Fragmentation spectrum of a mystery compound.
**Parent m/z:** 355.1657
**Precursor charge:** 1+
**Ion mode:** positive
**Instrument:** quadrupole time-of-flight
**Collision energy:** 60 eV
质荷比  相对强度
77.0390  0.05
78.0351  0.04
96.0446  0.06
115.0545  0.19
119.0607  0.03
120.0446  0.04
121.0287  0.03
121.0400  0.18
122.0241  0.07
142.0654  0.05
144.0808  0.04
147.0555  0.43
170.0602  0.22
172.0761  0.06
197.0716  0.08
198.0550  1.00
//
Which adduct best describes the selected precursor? [M+H]+. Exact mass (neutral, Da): 354.1580. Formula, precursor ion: C20H23N2O4+. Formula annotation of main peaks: 198.0550 C12H8NO2+, 170.0602 C11H8NO+, 147.0555 C8H7N2O+. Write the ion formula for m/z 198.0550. C12H8NO2+. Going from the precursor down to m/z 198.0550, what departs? C8H15NO2. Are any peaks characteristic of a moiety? 77.0390 = phenyl. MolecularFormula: C20H22N2O4. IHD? 11. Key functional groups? amide, alcohol, benzene ring, pyridine. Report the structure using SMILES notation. O=C(NC1CC(O)C12CCOCC2)c1cnccc1Oc1ccccc1.
